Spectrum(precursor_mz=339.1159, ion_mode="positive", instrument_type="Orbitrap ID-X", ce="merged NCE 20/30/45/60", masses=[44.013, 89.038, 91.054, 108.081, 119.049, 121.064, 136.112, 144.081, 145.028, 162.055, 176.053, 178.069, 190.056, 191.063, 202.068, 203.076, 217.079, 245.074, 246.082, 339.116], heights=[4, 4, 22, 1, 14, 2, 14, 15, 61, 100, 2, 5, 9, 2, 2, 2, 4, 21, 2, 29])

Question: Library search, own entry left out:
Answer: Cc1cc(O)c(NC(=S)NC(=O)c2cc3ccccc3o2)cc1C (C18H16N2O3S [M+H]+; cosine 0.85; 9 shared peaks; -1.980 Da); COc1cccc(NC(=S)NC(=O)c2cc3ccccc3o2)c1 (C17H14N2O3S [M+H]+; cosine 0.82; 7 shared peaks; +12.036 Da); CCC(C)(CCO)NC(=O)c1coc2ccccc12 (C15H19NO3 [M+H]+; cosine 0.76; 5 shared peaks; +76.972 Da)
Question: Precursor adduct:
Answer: [M+H]+
Question: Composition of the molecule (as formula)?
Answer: C19H18N2O2S
Question: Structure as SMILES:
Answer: CCc1cccc(C)c1NC(=S)NC(=O)c1cc2ccccc2o1
Question: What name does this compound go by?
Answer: N-(1-benzofuran-2-ylcarbonyl)-N'-(2-ethyl-6-methylphenyl)thiourea
